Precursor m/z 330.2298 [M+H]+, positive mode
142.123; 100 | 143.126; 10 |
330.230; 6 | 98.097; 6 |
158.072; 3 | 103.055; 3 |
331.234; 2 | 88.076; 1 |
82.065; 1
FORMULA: C18H27N5O
FRAGMENTS: 158.072 C9H8N3+; 142.123 C8H16NO+; 98.097 C6H12N+
GROUPS: alcohol; tertiary amine; benzene ring; piperidine
SMILES: C1CC(CN(C)Cc2cnn(-c3ccccc3)n2)CCN1CCO
INSTRUMENT: Bruker timsTOF Pro 2
COLLISION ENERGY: stepped 20/40/60 eV
CCS: 175.0
